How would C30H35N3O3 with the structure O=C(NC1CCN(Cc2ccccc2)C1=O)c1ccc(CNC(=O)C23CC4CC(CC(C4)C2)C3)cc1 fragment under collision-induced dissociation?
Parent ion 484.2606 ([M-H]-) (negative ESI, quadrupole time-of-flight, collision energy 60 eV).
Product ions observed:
118.0649 = 6%,
132.0429 = 5%,
178.1231 = 100%,
267.1599 = 5%,
268.1693 = 13%,
268.1768 = 11%,
311.1791 = 4%,
484.2596 = 9%
Collision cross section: 241.2
